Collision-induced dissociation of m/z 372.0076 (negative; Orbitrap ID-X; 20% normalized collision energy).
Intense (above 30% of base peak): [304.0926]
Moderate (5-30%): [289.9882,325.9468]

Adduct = [M+Cl]-
Neutral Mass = 337.0385
Candidate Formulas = C15H13Cl2N3O2 (-0.8 ppm), C10H9F6NO5 (-0.9 ppm), C11H13F2N3O3S2 (+4.6 ppm); 50 CHNOPSFCl formulas within 5 ppm
Formula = C15H13Cl2N3O2
Precursor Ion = C15H13Cl3N3O2-
Name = KH-CB19
Smiles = CCOC(=O)c1c(C(C#N)=CN)c2ccc(Cl)c(Cl)c2n1C
